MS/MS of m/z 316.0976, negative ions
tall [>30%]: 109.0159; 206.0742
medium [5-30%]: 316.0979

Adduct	[M-H]-
Formula	C15H16ClN5O
Smiles	O=C(Cn1cnnn1)N1CC2(CCCC2)c2cccc(Cl)c21
Name	1-{7'-chloro-1',2'-dihydrospiro[cyclopentane-1,3'-indol]-1'-yl}-2-(1H-1,2,3,4-tetrazol-1-yl)ethan-1-one
Instrument	Bruker timsTOF Pro 2
Collision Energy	20 eV
Ccs	175.3
